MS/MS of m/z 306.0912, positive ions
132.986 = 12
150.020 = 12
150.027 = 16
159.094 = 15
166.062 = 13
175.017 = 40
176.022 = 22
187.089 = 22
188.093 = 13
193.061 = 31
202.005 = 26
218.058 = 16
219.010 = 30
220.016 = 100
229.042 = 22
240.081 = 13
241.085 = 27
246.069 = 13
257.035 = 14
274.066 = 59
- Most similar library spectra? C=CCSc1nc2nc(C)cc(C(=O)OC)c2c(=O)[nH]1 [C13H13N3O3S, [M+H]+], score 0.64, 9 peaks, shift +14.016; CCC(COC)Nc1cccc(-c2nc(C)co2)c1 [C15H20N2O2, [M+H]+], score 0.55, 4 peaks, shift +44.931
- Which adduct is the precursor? [M+H]+
- Determine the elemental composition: C14H15N3O3S
- Which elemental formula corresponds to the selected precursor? C14H16N3O3S+
- Major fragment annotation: 274.066 C13H12N3O2S+, 246.069 C12H12N3OS+, 229.042 C12H9N2OS+, 220.016 C9H6N3O2S+, 202.005 C9H4N3OS+
- SMILES: C=C(C)CSc1nc2nc(C)cc(C(=O)OC)c2c(=O)[nH]1
- Name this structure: methyl 7-methyl-2-[(2-methylprop-2-en-1-yl)sulfanyl]-4-oxo-3H,4H-pyrido[2,3-d]pyrimidine-5-carboxylate
- Instrument: Bruker timsTOF Pro 2
- CE: 40 eV
- Collision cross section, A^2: 170.9
